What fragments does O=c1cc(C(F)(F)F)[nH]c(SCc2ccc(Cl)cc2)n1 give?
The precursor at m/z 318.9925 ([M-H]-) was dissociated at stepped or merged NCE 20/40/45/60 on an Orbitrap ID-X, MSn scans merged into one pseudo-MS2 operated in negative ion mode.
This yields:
[41.0031,0.13] / [41.9980,0.19] [CNO-] / [57.9753,0.28] / [163.0121,0.90] [C5H2F3N2O-] / [193.9760,0.15] [C5HF3N2OS-] / [199.0066,0.10] / [216.9972,0.04] / [249.0278,0.07] / [285.0044,0.60] / [286.0118,0.05] / [318.9914,1.00] [C12H7ClF3N2OS-]
